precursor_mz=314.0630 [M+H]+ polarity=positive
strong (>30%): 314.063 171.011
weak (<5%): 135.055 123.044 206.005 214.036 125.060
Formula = C12H15N3O3S2
Fragments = 171.011 C7H7O3S+
Groups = methoxy; sulfonamide; benzene ring
Smiles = COc1ccc(S(=O)(=O)Nc2nnc(C(C)C)s2)cc1
Name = N-(5-isopropyl-1,3,4-thiadiazol-2-yl)-4-methoxybenzenesulfonamide
Instrument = Orbitrap ID-X
Collision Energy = NCE 20
